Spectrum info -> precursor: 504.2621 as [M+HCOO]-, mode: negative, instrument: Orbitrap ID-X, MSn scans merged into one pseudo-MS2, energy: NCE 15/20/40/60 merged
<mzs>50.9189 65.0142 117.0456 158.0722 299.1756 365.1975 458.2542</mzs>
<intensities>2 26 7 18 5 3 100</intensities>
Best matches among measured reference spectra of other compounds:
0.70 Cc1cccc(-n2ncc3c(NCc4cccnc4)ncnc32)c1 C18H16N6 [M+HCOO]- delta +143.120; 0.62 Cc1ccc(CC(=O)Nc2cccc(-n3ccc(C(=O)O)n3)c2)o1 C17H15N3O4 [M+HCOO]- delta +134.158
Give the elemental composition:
C27H33N5O2
Elemental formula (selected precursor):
C28H34N5O4-
So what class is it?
Azoles / Pyrazoles
Structure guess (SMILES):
O=C(NCc1ccc(C(=O)NCCCC2CCCCC2)cc1)c1cnn(-c2ccccc2)c1N
